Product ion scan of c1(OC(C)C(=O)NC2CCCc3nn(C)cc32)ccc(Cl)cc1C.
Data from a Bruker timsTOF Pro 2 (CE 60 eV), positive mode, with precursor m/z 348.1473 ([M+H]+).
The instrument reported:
136.088|999 C7H10N3+
135.092|510 C8H11N2+
150.103|403 C8H12N3+
121.077|140 C7H9N2+
123.092|125 C7H11N2+
94.066|116 C6H8N+
149.072|104 C8H9N2O+
178.098|85 C9H12N3O+
133.076|75 C8H9N2+
164.083|64
119.061|64 C7H7N2+
163.088|61
120.068|48 C7H8N2+
108.082|46 C7H10N+
106.066|45 C7H8N+
95.061|44 C5H7N2+
111.092|43 C6H11N2+
109.076|40 C6H9N2+
93.057|38 C6H7N+
192.114|37
CCS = 174.9
